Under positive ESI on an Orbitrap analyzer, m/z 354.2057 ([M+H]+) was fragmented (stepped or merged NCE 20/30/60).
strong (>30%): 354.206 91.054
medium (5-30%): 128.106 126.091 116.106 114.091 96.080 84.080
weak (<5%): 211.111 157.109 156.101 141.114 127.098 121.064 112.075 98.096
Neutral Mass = 353.1991
Precursor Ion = C22H28NO3+
Fragments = 128.106 C7H14NO+, 116.106 C6H14NO+, 114.091 C6H12NO+, 91.054 C7H7+, 84.080 C5H10N+
Diagnostic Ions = 91.054 = benzyl/tropylium; 84.080 = tetrahydropyridinium (piperidine type)
Formula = C22H27NO3
Rdbe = 10
Groups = amide; benzene ring; piperidine
Smiles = c1cccc(COCC2CCCN(C(=O)COc3ccccc3C)C2)c1
